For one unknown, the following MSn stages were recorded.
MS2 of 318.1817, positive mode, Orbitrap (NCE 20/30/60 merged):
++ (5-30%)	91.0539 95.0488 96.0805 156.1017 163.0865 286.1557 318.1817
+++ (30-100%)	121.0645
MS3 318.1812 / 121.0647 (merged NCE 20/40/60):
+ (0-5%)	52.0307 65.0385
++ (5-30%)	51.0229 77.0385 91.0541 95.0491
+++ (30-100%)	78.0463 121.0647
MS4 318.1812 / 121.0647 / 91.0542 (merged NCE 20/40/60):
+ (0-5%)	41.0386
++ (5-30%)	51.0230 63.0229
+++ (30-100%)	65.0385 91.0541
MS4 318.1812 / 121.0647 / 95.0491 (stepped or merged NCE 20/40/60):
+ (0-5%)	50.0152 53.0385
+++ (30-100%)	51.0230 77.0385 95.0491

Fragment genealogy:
C17H24N3O3+, minus C9H15N3O2 gives C8H9O+, minus CH2O gives C7H7+
C17H24N3O3+, minus C9H15N3O2 gives C8H9O+, minus C2H2 gives C6H7O+
What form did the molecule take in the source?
[M+H]+
Best-fit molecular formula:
C17H23N3O3
Structure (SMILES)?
COCC1(c2nc(Cc3ccc(OC)cc3)no2)CCNCC1
